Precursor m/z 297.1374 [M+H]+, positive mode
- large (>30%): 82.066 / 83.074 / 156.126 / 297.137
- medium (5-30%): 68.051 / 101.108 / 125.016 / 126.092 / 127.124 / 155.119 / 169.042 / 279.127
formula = C15H21ClN2O2
smiles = Cc1cc(Cl)ccc1OC(C)C(=O)N1CCC(CN)C1
instrument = Bruker timsTOF Pro 2
collision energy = 20/40/60 eV combined
